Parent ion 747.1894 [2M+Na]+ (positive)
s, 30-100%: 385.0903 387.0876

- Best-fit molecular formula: C16H18ClF3N2O2
- MS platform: Bruker timsTOF Pro 2
- Which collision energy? 20 eV
- CCS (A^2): 260.8
